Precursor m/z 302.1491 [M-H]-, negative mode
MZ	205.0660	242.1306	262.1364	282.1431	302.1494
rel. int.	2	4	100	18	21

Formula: C14H20F3N3O
Groups: amide; pyrazole; trifluoromethyl
Smiles: CC(C)(C)CC(NC(=O)c1cc(C2CC2)[nH]n1)C(F)(F)F
Instrument: Bruker timsTOF Pro 2
Collision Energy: 20 eV
Ccs: 173.4
